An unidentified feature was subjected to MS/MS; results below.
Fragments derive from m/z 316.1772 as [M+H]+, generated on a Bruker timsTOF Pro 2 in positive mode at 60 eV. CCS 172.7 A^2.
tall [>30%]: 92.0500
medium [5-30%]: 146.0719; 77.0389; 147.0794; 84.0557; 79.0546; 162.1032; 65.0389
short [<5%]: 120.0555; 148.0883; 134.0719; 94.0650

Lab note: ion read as [M+H]+, so M = 316.1772 - 1.0073 = 315.1699 Da.
Accurate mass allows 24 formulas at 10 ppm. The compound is C16H21N5O2 (+1.3 ppm, 9 rings plus double bonds).
Going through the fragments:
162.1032 C9H12N3+, loss of C7H10N2O2
146.0719 C8H8N3+, loss of C8H14N2O2
92.0500 C6H6N+, loss of C10H16N4O2
84.0557 C3H6N3+, loss of C13H16N2O2
79.0546 C6H7+, loss of C10H15N5O2
77.0389 C6H5+, loss of C10H17N5O2
65.0389 C5H5+, loss of C11H17N5O2
The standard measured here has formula C16H21N5O2 and structure Cc1cccnc1C(=O)NCC1CC(c2nncn2C)CC1O.
Note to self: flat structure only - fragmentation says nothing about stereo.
